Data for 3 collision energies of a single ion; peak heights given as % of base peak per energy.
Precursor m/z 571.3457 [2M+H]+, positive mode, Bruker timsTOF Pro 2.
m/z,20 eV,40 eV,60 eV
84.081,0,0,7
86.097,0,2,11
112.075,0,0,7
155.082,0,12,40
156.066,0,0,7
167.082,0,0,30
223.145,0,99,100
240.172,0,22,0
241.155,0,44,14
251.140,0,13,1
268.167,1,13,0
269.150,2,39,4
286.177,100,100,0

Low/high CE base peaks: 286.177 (C13H24N3O4+) / 223.145 (C12H19N2O2+).
fragments	286.177 C13H24N3O4+; 268.167 C13H22N3O3+; 251.140 C13H19N2O3+; 241.155 C12H21N2O3+; 240.172 C12H22N3O2+; 223.145 C12H19N2O2+; 167.082 C8H11N2O2+; 155.082 C7H11N2O2+
formula	C13H23N3O4
smiles	CC(C)CC(NC(=O)C1CCCN(C(N)=O)C1)C(=O)O
name	(2R)-2-[(1-carbamoylpiperidin-3-yl)formamido]-4-methylpentanoic acid
